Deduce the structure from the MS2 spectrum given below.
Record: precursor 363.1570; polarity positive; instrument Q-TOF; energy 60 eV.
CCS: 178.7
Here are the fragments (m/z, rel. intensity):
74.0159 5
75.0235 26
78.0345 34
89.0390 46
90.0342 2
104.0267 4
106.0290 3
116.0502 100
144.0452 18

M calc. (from [M+H]+): 363.1570 - 1.0073 = 362.1497 Da
Taking C19H18N6O2 from the 87 candidates at 10 ppm (+1.7 ppm error, RDBE 14).
Reading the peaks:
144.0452 C9H6NO+, loss of C10H13N5O
116.0502 C8H6N+, loss of C11H13N5O2
89.0390 C7H5+, loss of C12H14N6O2
78.0345 C5H4N+, loss of C14H15N5O2
75.0235 C6H3+, loss of C13H16N6O2
Assigned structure O=C(NC1CCN(C(=O)c2ccccn2)C1)c1cccc(-n2ccnn2)c1; molecular formula C19H18N6O2.
